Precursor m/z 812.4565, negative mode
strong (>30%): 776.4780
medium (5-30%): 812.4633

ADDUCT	[M+Cl]-
FORMULA	C36H63N11O8
NEUTRAL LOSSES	ClH (hydrogen chloride) to 776.4780
SMILES	O=C(N)C(CCCN)NC(=O)C(CC(C)C)NC(=O)C(CCCN=C(N)N)NC(=O)CNC(=O)C(NC(=O)C(CC(C)C)NC(=O)c1ccco1)C(C)CC
NAME	2-furoyl-LIGRLO-amide
INSTRUMENT	Orbitrap ID-X
COLLISION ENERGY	NCE 15%
